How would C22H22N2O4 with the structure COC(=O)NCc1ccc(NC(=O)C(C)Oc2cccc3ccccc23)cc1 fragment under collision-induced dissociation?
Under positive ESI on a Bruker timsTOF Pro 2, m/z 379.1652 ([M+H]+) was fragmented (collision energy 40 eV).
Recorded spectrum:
| m/z | rel. int. | ion |
|---|---|---|
| 171.081 | 100 | C12H11O+ |
| 149.084 | 27 | C9H11NO+ |
| 106.066 | 26 | C7H8N+ |
| 148.076 | 20 | C9H10NO+ |
| 120.082 | 19 | C8H10N+ |
| 132.081 | 18 | C9H10N+ |
| 133.089 | 15 | C9H11N+ |
| 143.086 | 13 | C11H11+ |
| 128.063 | 10 | C10H8+ |
| 153.071 | 9 | C12H9+ |
| 105.070 | 9 |  |
| 94.066 | 7 | C6H8N+ |
| 161.084 | 6 | C10H11NO+ |
| 144.058 | 6 | C10H8O+ |
| 93.058 | 5 | C6H7N+ |
| 160.077 | 4 | C10H10NO+ |
Ion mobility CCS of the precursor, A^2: 200.2
